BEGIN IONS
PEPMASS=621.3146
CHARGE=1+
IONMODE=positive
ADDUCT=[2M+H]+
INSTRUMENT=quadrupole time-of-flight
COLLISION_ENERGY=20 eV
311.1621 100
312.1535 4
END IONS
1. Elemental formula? C16H18N6O
2. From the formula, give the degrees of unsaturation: 11
